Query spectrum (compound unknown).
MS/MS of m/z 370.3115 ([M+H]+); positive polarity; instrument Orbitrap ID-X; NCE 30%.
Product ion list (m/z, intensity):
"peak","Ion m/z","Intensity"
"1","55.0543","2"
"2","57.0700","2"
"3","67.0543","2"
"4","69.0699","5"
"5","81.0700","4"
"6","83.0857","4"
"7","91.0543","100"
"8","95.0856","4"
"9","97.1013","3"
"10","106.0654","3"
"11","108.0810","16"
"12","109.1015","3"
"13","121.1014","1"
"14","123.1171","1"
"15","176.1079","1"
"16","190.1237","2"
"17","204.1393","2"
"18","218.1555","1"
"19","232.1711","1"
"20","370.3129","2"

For [M+H]+ the neutral molecule weighs 370.3115 - 1.0073 = 369.3042.
With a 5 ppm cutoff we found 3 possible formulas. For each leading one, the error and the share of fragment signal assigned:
C22H40FNO2 -0.2 ppm, 31%
C25H39NO +2.9 ppm, 96%
C15H37F2N7O +3.9 ppm, 1%
Result: C25H39NO explains the most MS/MS signal at +2.9 ppm, RDBE 7.
Given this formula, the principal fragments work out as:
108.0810 C7H10N+, loss of C18H30O
95.0856 C7H11+, loss of C18H29NO
91.0543 C7H7+, loss of C18H33NO; benzyl/tropylium
83.0857 C6H11+, loss of C19H29NO
81.0700 C6H9+, loss of C19H31NO
69.0699 C5H9+, loss of C20H31NO
The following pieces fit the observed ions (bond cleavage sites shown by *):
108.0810 *NCc1ccccc1
95.0856 *C=CCCCCC
91.0543 *Cc1ccccc1
69.0699 *CCCCC
Result: N-Benzyl Linoleamide | C25H39NO | C(=CCCCCC)CC=CCCCCCCCC(=O)NCc1ccccc1
Classification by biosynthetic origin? Fatty acids > Fatty amides > N-acyl amines
